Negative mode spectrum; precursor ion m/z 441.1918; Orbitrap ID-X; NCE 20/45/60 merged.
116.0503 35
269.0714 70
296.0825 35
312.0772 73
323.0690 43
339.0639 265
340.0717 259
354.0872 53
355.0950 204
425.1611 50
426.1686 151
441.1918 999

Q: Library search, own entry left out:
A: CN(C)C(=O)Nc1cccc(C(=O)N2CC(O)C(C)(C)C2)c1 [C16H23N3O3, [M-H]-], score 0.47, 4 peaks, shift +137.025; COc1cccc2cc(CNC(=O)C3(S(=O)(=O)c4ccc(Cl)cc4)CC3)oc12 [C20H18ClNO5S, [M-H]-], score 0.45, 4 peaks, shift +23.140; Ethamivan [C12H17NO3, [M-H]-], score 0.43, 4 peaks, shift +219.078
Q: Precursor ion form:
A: [M-H]-
Q: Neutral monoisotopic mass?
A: 442.2005
Q: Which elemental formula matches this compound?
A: C26H26N4O3
Q: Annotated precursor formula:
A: C26H25N4O3-
Q: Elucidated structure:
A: COc1ccc2c(c1)c(C1=C(c3c[nH]c4ccccc34)C(=O)NC1=O)cn2CCCN(C)C
